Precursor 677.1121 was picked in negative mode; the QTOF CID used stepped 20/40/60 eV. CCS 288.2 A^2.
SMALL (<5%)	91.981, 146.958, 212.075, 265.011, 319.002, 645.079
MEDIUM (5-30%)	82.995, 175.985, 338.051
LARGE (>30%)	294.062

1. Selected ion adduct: [2M-H]-
2. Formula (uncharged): C15H17NO4S2
3. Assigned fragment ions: 175.985 C5H6NO2S2-, 91.981 CH2NO2S-, 82.995 C4H3S-
4. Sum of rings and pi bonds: 8
5. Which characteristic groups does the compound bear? carboxylic acid, sulfonamide, benzene ring, thiophene
6. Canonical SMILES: Cc1ccccc1C(C)N(C)S(=O)(=O)c1csc(C(=O)O)c1
